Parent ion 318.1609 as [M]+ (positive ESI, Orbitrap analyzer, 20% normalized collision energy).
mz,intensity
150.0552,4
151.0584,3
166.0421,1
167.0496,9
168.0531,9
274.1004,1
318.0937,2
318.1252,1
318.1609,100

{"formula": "C20H20N3O+", "precursor_ion": "C20H20N3O+", "class": "Benzoxazines / Phenoxazines", "smiles": "C(C)[N+](CC)=c1ccc2nc3c(cc(N)c4ccccc43)oc-2c1", "name": "nile blue(1+)"}
